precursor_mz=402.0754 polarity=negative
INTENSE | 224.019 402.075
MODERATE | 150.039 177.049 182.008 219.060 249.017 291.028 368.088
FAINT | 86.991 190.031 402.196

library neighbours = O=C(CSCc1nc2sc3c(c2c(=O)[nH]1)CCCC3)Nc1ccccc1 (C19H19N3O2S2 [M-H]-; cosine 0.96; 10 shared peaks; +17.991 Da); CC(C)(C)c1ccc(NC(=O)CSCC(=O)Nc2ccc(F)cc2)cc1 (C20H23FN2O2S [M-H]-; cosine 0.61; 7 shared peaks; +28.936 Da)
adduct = [M-H]-
formula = C19H18FN3O2S2
precursor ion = C19H17FN3O2S2-
groups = amide; thioether; benzene ring; thiophene; pyrimidine; aryl fluoride
smiles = O=C(CSCc1nc2sc3c(c2c(=O)[nH]1)CCCC3)Nc1ccc(F)cc1
instrument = Bruker timsTOF Pro 2
collision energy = 20 eV
ccs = 195.6
